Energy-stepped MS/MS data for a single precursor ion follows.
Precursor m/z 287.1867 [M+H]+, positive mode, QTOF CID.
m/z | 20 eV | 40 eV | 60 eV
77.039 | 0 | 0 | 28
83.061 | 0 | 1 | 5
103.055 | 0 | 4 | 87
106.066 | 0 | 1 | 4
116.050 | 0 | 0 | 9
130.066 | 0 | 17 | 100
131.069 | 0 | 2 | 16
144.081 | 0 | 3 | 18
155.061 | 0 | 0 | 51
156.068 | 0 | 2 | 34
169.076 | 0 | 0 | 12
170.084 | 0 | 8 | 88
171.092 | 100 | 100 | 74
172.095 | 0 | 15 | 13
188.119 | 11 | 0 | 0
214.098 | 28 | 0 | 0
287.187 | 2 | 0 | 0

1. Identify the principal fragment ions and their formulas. 214.098 C12H12N3O+, 188.119 C11H14N3+, 171.092 C11H11N2+, 170.084 C11H10N2+, 169.076 C11H9N2+, 156.068 C10H8N2+, 155.061 C10H7N2+, 77.039 C6H5+
2. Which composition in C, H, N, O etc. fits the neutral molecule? C16H22N4O
3. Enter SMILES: CC(C)CNC(=O)NC(c1ccccc1)c1nccn1C
4. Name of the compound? 1-[(1-methyl-1H-imidazol-2-yl)(phenyl)methyl]-3-(2-methylpropyl)urea
